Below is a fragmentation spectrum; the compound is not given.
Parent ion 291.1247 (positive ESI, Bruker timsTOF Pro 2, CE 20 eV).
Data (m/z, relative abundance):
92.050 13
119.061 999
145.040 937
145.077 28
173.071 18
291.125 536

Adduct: [M+H]+
Formula: C17H14N4O
Smiles: Cn1ccc2ccc(NC(=O)c3cnn4ccccc34)cc21
